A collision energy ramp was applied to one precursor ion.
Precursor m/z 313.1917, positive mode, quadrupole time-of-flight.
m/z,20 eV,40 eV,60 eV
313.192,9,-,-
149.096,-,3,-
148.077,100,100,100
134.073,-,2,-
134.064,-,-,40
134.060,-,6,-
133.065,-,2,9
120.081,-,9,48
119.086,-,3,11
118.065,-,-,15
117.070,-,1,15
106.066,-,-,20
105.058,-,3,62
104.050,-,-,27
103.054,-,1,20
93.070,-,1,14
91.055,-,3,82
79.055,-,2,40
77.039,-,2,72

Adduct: [M+H]+. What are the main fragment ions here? 148.077 C9H10NO+, 120.081 C8H10N+, 119.086 C9H11+, 118.065 C8H8N+, 117.070 C9H9+, 106.066 C7H8N+, 105.058 C7H7N+, 104.050 C7H6N+. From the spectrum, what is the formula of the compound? C19H24N2O2. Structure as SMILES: COc1ccc(C)cc1CCNC(=O)c1ccc(N(C)C)cc1.
